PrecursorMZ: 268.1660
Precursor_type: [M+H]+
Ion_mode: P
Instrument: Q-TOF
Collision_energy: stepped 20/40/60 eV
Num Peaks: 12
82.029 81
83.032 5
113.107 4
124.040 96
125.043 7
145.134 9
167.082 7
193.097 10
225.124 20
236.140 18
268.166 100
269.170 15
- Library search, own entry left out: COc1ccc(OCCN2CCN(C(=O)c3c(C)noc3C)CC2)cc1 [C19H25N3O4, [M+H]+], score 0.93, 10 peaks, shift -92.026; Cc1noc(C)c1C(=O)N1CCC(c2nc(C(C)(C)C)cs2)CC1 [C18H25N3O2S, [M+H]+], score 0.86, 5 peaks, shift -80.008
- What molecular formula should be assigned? C13H21N3O3
- Fragment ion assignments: 225.124 C11H17N2O3+; 124.040 C6H6NO2+; 82.029 C4H4NO+
- Structural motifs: amide; methoxy; tertiary amine; piperazine
- Connectivity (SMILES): COCCN1CCN(C(=O)c2c(C)noc2C)CC1
